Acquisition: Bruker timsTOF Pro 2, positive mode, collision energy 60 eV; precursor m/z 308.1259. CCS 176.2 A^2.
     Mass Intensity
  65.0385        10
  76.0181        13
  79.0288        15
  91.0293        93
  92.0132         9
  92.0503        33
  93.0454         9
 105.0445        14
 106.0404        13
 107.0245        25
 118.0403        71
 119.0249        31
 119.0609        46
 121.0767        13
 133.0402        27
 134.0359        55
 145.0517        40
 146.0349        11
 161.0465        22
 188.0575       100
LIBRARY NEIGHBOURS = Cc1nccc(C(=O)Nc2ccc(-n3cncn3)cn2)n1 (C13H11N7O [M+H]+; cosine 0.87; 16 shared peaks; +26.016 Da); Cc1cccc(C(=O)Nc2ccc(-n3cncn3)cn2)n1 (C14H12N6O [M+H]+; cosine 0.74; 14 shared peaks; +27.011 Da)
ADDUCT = [M+H]+
NEUTRAL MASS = 307.1182
FORMULA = C15H13N7O
GROUPS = amide, pyridine, pyrimidine
SMILES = C(=O)(Nc1ccc(-n2cncn2)cn1)c1ccnc(C2CC2)n1
